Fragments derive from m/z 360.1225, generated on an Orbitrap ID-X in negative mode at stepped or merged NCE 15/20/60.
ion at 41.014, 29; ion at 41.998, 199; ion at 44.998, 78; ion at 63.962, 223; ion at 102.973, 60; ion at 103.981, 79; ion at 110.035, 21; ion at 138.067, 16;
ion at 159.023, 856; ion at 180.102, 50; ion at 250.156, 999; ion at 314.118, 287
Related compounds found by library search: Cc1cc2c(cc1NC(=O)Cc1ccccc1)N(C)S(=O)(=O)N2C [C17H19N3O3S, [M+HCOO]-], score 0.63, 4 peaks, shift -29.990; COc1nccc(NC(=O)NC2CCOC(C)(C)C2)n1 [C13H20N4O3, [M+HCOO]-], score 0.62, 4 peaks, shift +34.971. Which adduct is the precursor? [M+HCOO]-. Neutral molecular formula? C13H21N3O4S. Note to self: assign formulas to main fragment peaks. 314.118 C13H20N3O4S-, 159.023 C5H7N2O2S-, 63.962 O2S-. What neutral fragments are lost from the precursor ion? CH2O2 (formic acid from the adduct) to 314.118. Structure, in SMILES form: CC1CCC(O)(c2nc(CS(=O)(=O)NC3CC3)no2)CC1.
